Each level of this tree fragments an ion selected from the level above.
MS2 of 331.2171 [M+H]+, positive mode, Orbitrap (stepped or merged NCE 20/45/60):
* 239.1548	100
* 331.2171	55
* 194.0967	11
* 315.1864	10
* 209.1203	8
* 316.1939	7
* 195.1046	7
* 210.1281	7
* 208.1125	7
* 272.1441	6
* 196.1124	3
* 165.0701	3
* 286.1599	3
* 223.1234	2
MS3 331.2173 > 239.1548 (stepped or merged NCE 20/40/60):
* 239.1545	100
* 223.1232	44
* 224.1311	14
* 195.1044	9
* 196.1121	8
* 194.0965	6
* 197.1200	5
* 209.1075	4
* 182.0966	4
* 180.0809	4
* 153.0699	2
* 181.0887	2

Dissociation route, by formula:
C23H27N2+ -(C7H8)-> C16H19N2+
FORMULA: C23H26N2
SMILES: CN(C)c1ccc(C(c2ccccc2)c2ccc(N(C)C)cc2)cc1
NAME: Leucomalachite green
